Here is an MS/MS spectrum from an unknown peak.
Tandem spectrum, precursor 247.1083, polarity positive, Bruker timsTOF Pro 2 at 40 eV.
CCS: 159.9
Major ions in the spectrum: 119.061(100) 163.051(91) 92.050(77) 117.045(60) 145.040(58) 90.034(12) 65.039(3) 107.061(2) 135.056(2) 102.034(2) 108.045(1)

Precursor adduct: [M+H]+
Assigned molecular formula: C13H14N2O3
Annotated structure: O=C(OCC1CCCO1)c1cccc2[nH]ncc12
Compound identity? (oxolan-2-yl)methyl 1H-indazole-4-carboxylate
